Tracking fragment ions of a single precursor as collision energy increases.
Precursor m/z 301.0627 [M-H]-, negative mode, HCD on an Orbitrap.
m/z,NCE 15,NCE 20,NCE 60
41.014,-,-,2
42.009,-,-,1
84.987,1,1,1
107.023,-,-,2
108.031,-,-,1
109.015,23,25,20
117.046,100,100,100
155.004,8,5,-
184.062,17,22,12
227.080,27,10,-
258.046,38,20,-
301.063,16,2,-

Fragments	109.015 C3HN4O-
Formula	C11H10N8OS
Smiles	O=C(CSc1nnnn1-c1ccccc1)Nc1ncn[nH]1
